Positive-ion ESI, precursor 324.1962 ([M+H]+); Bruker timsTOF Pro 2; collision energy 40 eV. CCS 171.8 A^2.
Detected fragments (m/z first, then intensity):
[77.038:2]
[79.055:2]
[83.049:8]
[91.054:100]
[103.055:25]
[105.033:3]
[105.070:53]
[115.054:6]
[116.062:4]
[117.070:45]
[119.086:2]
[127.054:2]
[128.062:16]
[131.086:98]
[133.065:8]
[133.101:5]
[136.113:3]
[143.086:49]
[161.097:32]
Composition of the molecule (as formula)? C21H25NO2. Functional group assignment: amide, benzene ring. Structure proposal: O=C(NCCCc1ccccc1)C1(c2ccccc2)CCOCC1. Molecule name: 4-phenyl-N-(3-phenylpropyl)oxane-4-carboxamide.
